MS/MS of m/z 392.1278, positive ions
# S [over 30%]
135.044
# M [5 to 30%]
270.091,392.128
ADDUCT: [M+H]+
NEUTRAL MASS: 391.1202
FORMULA: C18H21N3O5S
DIAGNOSTIC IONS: 135.044 = methylenedioxybenzyl or methoxybenzoyl
SMILES: CNS(=O)(=O)c1ccc(CNC(=O)N(C)Cc2ccc3c(c2)OCO3)cc1
INSTRUMENT: Bruker timsTOF Pro 2
COLLISION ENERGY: 20 eV
CCS: 187.5
